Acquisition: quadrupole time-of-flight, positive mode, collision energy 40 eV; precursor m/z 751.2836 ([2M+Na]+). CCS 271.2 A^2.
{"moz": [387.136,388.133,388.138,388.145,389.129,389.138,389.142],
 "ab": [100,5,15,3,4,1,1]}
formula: C18H24N2O4S
rdbe: 8
